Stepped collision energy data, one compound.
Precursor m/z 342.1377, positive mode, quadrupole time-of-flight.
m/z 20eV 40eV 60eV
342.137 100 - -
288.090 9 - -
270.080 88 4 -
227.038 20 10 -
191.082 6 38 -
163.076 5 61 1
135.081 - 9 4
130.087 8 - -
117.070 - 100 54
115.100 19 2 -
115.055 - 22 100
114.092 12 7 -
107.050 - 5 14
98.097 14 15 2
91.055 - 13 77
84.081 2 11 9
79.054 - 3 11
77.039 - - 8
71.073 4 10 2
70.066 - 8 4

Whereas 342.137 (C16H24NO5S+) is the most intense fragment under gentle conditions, 115.055 (C9H7+) prevails under harsh ones.
Which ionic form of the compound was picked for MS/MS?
[M+H]+
Which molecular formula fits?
C16H23NO5S
Give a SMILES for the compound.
CC1OCCN(S(=O)(=O)c2ccc(C(C)(C)C(=O)O)cc2)C1C
